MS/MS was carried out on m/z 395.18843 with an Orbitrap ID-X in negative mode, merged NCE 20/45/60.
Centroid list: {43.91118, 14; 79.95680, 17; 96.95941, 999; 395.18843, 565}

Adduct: [M-H]-
Candidate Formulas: C21H29FO6 (+2.2 ppm), C25H32S2 (+2.9 ppm), C17H34ClN2O4P (+3.1 ppm), C21H32O5S (-3.4 ppm), C15H30FN4O5P (+4.8 ppm); 38 CHNOPSFCl formulas within 5 ppm
Formula: C21H32O5S
Fragments: 96.95941 HO4S-
Diagnostic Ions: 96.95941 = hydrogen sulfate
Rdbe: 6
Class: Steroids and steroid derivatives / Sulfated steroids
Np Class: Terpenoids > Steroids
Smiles: CC(=O)C1CCC2C3CC=C4CC(OS(=O)(=O)O)CCC4(C)C3CCC12C
Name: pregnenolone sulfate
Reported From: Homo sapiens
